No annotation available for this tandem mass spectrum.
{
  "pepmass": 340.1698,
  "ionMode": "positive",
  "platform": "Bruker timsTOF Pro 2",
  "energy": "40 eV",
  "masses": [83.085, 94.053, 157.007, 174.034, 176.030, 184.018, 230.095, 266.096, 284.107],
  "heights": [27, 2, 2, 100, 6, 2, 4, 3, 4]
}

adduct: [M+H]+
formula: C16H25N3O3S
smiles: CC(C)(C)NS(=O)(=O)c1ccc(NC(=O)C2CCCCC2)nc1
